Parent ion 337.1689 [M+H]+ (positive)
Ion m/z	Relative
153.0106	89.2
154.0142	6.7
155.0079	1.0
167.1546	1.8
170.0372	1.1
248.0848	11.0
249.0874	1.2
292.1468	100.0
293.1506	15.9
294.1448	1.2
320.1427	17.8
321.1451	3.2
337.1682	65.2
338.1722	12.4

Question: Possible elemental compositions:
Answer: C10H23F3N4O5 (-1.3 ppm), C18H25ClN2O2 (+3.5 ppm), C13H25FN4O3S (-4.5 ppm); 42 CHNOPSFCl formulas within 10 ppm
Question: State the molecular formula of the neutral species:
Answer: C18H25ClN2O2
Question: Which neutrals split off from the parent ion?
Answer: H3N (ammonia) to 320.1427; CH3NO (formamide (or NH3 + CO)) to 292.1468
Question: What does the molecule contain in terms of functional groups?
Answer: amide, benzene ring, piperidine, aryl chloride
Question: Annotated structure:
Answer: c1cc(C)cc(Cl)c1C(=O)N1CCCC(CC(C)(C)C(N)=O)C1
Question: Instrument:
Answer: Bruker timsTOF Pro 2
Question: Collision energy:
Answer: 20 eV
Question: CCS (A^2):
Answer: 175.2
